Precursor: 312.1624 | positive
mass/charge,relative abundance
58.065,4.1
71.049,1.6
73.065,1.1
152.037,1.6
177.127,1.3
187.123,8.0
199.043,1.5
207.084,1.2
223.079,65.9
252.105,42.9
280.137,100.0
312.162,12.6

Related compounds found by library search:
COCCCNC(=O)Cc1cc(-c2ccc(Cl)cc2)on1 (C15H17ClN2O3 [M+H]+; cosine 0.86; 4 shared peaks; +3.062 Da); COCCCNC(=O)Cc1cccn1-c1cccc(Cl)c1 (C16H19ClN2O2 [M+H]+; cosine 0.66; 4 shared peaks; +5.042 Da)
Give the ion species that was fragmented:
[M+H]+
Based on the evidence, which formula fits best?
C16H25NO3S
Exercise: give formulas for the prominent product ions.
280.137 C15H22NO2S+; 252.105 C13H18NO2S+; 223.079 C12H15O2S+; 58.065 C3H8N+
Compound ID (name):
4-cyclohexyl-N-(3-methoxypropyl)benzenesulfonamide
SMILES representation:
COCCCNS(=O)(=O)c1ccc(C2CCCCC2)cc1
Instrument:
Orbitrap ID-X
Collision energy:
20% (normalized)
